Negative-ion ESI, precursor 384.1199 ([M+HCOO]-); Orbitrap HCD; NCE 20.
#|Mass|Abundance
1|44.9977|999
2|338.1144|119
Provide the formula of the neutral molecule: C16H19F2N3OS. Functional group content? amide; benzene ring; pyrrolidine; thiazole; aryl fluoride. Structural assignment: CC(C)(C)NC(=O)C1CCN(c2nc3c(F)cc(F)cc3s2)C1. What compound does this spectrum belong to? N-tert-butyl-1-(4,6-difluoro-1,3-benzothiazol-2-yl)pyrrolidine-3-carboxamide.
